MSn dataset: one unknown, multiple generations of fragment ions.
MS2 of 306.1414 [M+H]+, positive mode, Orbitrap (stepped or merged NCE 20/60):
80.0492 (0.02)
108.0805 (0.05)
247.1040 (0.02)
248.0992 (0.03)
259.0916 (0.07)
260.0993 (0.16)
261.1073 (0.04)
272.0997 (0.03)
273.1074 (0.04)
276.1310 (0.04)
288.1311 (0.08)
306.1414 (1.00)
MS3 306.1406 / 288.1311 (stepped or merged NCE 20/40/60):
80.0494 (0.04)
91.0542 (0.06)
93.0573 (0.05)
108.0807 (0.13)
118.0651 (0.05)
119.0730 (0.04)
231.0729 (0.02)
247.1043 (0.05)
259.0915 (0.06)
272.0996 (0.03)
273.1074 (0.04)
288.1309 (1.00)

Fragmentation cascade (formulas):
C16H18F2N3O+, minus H2O gives C16H16F2N3+
- Neutral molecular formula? C16H17F2N3O
- Enter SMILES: Cc1nc(Nc2ccc(F)cc2F)cc(C2CCOCC2)n1
- What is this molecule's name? N-(2,4-difluorophenyl)-2-methyl-6-(oxan-4-yl)pyrimidin-4-amine
